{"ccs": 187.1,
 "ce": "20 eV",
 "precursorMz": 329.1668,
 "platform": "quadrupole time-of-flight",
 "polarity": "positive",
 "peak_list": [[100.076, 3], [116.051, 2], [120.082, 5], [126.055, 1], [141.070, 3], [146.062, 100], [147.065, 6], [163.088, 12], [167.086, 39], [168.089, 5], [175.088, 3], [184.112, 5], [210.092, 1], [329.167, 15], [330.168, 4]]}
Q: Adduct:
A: [M+H]+
Q: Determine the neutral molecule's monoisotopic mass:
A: 328.1587
Q: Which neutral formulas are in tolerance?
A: C11H28N4O3S2 (-2.3 ppm), C19H21FN2O2 (+2.5 ppm), C14H19F3N6 (-8.5 ppm), C12H26FN2O5P (+9.7 ppm); 45 CHNOPSFCl formulas within 10 ppm
Q: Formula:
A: C19H21FN2O2
Q: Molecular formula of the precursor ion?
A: C19H22FN2O2+
Q: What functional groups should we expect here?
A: alcohol; urea; benzene ring; pyrrolidine
Q: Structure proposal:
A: O=C(NC1CC1c1ccc2ccccc2c1)N1CCC(F)(CO)C1
Q: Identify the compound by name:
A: 3-fluoro-3-(hydroxymethyl)-N-[(1R,2S)-2-(naphthalen-2-yl)cyclopropyl]pyrrolidine-1-carboxamide
